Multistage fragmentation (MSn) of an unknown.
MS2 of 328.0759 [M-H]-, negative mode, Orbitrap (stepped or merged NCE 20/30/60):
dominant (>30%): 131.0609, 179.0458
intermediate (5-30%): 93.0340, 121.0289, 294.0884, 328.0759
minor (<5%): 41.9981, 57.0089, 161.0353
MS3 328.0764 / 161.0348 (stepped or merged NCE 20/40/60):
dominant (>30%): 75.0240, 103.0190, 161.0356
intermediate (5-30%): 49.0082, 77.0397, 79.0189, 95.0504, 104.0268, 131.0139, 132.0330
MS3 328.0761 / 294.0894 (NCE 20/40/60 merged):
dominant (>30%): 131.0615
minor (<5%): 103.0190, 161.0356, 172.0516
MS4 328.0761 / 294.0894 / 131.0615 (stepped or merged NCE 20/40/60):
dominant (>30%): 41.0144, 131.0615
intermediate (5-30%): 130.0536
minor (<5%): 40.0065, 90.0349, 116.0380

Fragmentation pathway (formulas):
C16H14N3O3S-, minus C8H9NOS gives C8H5N2O2-
C16H14N3O3S-, minus H2S gives C16H12N3O3-
Elemental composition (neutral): C16H15N3O3S. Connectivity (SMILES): Cc1cccc(NC(=S)NNC(=O)c2ccc3c(c2)OCO3)c1.
